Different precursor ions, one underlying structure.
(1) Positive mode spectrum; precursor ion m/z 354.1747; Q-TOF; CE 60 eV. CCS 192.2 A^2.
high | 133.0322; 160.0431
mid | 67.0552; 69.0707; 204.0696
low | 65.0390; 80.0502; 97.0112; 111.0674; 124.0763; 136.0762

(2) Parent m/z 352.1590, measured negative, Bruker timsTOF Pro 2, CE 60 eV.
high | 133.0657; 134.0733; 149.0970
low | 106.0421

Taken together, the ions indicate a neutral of 353.1674 from 354.1747 as [M+H]+; 353.1663 from 352.1590 as [M-H]-.
Identify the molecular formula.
C18H27NO4S
Identify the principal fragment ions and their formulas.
from the [M+H]+ precursor, 204.0696 C8H14NO3S+, 160.0431 C6H10NO2S+, 133.0322 C5H9O2S+, 69.0707 C5H9+, 67.0552 C5H7+
Which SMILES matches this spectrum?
C1CS(=O)(=O)CCC1C(=O)NCCOc1cccc(C(C)(C)C)c1
